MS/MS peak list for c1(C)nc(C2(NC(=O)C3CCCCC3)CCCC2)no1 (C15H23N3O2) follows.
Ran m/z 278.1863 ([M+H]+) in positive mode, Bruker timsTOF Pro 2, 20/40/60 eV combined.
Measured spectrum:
• 67.054 6
• 82.065 3
• 83.086 100
• 84.082 35
• 92.050 3
• 109.076 40
• 111.081 10
• 128.107 15
• 151.087 68
• 168.114 90
• 194.154 2
• 278.187 23
